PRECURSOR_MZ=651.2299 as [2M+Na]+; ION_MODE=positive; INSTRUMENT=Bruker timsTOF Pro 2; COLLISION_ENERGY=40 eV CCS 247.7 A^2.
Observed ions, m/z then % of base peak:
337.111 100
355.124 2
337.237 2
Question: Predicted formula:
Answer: C16H18N4OS
Question: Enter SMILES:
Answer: c12cnn(-c3ccccc3)c1nc(SC(C)C(C)C)[nH]c2=O
